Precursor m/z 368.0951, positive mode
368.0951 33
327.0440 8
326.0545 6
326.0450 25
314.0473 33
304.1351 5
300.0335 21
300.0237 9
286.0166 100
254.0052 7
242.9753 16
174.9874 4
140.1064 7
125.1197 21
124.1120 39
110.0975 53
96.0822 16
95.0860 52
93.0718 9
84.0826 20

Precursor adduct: [M+H]+
Mass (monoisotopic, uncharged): 367.0865
Which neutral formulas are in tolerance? C12H18F5NO4S (+0.4 ppm), C10H22ClNO11 (-0.9 ppm), C13H11F6N5O (+2.8 ppm), C15H17F4NO3S (+3.5 ppm), C12H22Cl2F3N3S (+4.0 ppm); 123 CHNOPSFCl formulas within 10 ppm
Write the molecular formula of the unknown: C15H17F4NO3S
Formula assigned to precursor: C15H18F4NO3S+
SMILES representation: Fc1cccc(OC(F)(F)F)c1S(=O)(=O)N(C)C(C1CC1)C1CC1
Proposed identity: N-(dicyclopropylmethyl)-2-fluoro-N-methyl-6-(trifluoromethoxy)benzene-1-sulfonamide
Instrument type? Bruker timsTOF Pro 2
Energy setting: 20 eV
CCS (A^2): 166.7
